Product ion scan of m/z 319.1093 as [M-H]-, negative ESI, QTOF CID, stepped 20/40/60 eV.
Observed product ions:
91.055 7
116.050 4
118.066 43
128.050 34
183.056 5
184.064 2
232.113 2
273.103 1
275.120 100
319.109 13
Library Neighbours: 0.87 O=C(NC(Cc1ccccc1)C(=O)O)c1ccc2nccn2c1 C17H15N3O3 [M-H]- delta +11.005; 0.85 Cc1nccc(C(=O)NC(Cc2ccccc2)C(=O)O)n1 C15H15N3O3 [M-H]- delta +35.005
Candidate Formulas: C12H16N8OS (-0.6 ppm), C19H16N2O3 (+1.5 ppm), C9H17FN8O2S (-4.2 ppm), C14H16F4N2O2 (+5.6 ppm), C8H18F2N4O7 (+6.9 ppm); 59 CHNOPSFCl formulas within 10 ppm
Formula: C19H16N2O3
Fragments: 275.120 C18H15N2O-, 183.056 C11H7N2O-, 128.050 C9H6N-, 118.066 C8H8N-, 116.050 C8H6N-, 91.055 C7H7-
Neutral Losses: CO2 (carbon dioxide) to 275.120
Smiles: O=C(NC(Cc1ccccc1)C(=O)O)c1cccc2cccnc12
